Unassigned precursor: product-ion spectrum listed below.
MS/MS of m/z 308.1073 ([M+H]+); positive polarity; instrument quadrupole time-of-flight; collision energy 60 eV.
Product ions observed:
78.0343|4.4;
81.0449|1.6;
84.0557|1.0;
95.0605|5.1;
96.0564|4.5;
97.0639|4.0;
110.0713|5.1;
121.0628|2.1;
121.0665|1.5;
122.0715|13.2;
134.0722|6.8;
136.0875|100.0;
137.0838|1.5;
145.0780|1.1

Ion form [M+H]+; neutral M computed as 308.1073 - 1.0073 = 307.1000.
A 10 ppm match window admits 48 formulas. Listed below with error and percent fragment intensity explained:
C14H15ClFN5 +0.1 ppm, 100%
C9H12F3N7O2 -1.4 ppm, 100%
C12H11F2N7O +2.3 ppm, 100%
C14H17N3O3S +3.1 ppm, 100%
C12H14FN7S -4.9 ppm, 100%
Fragment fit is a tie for C14H17N3O3S and C14H15ClFN5. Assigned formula C14H17N3O3S (+3.1 ppm, RDBE 8).
Identify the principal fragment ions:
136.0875 C7H10N3+, loss of C7H8O3S
134.0722 C7H8N3+, loss of C7H10O3S
122.0715 C6H8N3+, loss of C8H10O3S
110.0713 C5H8N3+, loss of C9H10O3S
96.0564 C4H6N3+, loss of C10H12O3S
Formula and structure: C14H17N3O3S; Cc1cccc(OCc2nnc3n2CCS(=O)(=O)CC3)c1
